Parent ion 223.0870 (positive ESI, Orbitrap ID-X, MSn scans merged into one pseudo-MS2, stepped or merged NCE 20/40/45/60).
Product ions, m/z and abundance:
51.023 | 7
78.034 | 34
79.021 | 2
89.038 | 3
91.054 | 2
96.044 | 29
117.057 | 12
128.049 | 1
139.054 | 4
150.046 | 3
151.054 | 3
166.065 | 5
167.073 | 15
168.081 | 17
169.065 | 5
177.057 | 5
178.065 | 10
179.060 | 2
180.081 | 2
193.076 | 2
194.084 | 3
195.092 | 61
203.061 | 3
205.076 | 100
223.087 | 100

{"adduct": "[M+H]+", "formula": "C14H10N2O", "fragments": "205.076 C14H9N2+, 195.092 C13H11N2+, 178.065 C13H8N+, 177.057 C13H7N+, 117.057 C8H7N+, 78.034 C5H4N+", "neutral_losses": "H2O (water) to 205.076; CO (carbon monoxide) to 195.092; CH3NO (formamide (or NH3 + CO)) to 178.065", "rdbe": "11", "smiles": "O=C1Nc2ccccc2C1=Cc1ccccn1"}
